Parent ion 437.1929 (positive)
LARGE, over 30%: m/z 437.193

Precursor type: [M+H]+
Monoisotopic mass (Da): 436.1859
Candidate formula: C22H24N6O4
MS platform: Orbitrap ID-X
CE: NCE 20%
